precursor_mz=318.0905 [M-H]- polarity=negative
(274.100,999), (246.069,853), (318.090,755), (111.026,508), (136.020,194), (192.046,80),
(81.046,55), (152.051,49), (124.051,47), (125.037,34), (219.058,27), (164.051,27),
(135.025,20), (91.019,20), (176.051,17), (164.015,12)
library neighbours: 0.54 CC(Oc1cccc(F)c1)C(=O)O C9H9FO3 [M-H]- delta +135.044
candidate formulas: C8H20ClFN5O3P (+0.5 ppm), C15H14FN3O4 (+3.0 ppm), C14H17F3NO2P (+9.0 ppm); 62 CHNOPSFCl formulas within 10 ppm
formula: C15H14FN3O4
smiles: Cn1ncc(C(=O)O)c1C(=O)NC1CCOc2ccc(F)cc21
name: 5-[(6-fluoro-3,4-dihydro-2H-1-benzopyran-4-yl)carbamoyl]-1-methyl-1H-pyrazole-4-carboxylic acid
instrument: Bruker timsTOF Pro 2
collision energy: 20/40/60 eV combined
ccs: 170.7
